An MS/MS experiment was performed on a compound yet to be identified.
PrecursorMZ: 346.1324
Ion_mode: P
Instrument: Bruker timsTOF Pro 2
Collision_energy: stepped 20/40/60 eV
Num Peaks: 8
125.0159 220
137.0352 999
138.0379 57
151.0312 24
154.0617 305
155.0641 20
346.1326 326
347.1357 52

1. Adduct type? [M+H]+
2. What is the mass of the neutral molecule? 345.1244
3. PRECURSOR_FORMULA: C18H21ClN3O2+
4. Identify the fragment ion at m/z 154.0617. C6H8N3O2+
5. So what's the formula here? C18H20ClN3O2
6. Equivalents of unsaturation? 10
7. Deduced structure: O=C(NC1CCCC(c2cccc(Cl)c2)C1)c1cc2n(n1)CCO2
